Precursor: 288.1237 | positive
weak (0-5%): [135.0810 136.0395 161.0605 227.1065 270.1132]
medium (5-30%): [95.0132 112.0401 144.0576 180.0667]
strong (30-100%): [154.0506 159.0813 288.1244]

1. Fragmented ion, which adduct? [M+H]+
2. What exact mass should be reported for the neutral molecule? 287.1158
3. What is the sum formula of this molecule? C16H17NO4
4. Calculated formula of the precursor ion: C16H18NO4+
5. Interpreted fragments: 159.0813 C11H11O+, 154.0506 C7H8NO3+, 95.0132 C5H3O2+
6. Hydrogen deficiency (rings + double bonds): 9
7. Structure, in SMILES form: COc1cccc(C2CC(O)CN2C(=O)c2ccco2)c1
8. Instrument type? Bruker timsTOF Pro 2
9. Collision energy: 20 eV
10. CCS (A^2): 163.7
